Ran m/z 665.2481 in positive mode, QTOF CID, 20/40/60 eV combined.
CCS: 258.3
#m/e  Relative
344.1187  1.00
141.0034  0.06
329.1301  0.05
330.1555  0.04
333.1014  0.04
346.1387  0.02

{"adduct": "[2M+Na]+", "formula": "C16H17F2N3O2"}
